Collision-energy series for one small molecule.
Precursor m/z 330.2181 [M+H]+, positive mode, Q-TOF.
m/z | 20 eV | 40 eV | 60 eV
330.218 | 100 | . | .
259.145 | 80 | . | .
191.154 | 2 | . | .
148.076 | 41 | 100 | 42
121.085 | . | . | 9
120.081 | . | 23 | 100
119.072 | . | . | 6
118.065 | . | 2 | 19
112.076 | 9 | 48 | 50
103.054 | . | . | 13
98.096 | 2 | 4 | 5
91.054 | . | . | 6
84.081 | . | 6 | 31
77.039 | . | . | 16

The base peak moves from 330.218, C19H28N3O2+, at the lowest energy to 120.081, C8H10N+, at the highest.
1. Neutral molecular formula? C19H27N3O2
2. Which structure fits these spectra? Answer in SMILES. CN1C(=O)CCCC1C(=O)N(CCN1CCCC1)c1ccccc1
